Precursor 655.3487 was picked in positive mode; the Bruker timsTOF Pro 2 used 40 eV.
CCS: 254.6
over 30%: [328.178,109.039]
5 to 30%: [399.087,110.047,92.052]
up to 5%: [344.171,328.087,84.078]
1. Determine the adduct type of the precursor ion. [2M+H]+
2. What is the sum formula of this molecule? C17H21N5O2
3. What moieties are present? amide; pyridine; piperidine; pyrazole
4. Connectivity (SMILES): Cc1ccc(C(=O)N2CCC(NC(=O)c3cnn(C)c3)CC2)cn1
